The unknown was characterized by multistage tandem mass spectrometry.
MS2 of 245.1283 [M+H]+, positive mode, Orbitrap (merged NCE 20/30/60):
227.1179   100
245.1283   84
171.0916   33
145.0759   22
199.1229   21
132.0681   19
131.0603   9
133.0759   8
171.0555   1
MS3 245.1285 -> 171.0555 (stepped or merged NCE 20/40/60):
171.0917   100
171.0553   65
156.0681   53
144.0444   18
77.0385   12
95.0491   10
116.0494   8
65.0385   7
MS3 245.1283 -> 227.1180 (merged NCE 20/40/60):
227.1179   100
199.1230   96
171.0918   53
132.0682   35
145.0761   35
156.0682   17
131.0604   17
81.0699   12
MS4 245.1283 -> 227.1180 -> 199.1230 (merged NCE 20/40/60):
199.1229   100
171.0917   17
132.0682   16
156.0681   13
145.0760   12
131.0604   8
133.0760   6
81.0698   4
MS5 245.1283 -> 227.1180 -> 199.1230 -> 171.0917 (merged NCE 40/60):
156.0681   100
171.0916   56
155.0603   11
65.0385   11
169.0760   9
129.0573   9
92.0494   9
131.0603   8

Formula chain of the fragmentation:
C14H17N2O2+ -(C4H10O)-> C10H7N2O+
C14H17N2O2+ -(H2O)-> C14H15N2O+ -(CO)-> C13H15N2+ -(C2H4)-> C11H11N2+
Formula: C14H16N2O2
Smiles: O=C(O)C1CCCCC1c1nc2ccccc2[nH]1
Name: 2-(1H-1,3-benzodiazol-2-yl)cyclohexane-1-carboxylic acid
